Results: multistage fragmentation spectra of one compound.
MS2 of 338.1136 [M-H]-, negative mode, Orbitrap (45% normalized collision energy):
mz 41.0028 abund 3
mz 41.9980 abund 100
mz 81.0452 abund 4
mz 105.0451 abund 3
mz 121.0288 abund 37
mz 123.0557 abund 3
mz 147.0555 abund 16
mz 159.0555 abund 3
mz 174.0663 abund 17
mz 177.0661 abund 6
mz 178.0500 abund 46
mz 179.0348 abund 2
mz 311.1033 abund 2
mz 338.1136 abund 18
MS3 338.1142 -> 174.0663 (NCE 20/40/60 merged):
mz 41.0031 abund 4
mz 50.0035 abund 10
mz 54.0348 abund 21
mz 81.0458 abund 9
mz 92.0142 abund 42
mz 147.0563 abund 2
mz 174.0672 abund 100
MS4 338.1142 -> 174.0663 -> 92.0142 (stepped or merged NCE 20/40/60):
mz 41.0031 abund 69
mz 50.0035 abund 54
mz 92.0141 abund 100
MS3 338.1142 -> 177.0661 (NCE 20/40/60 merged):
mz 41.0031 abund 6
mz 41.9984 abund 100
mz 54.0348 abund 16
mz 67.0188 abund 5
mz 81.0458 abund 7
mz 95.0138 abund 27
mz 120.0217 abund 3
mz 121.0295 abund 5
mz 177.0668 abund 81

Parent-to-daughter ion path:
C18H16N3O4- -(C9H8O3)-> C9H8N3O- -(C4H6N2)-> C5H2NO-
Q: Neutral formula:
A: C18H17N3O4
Q: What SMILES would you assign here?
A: COC(=O)c1ccc(C(=O)NCc2ccc(-c3ccnn3C)o2)cc1
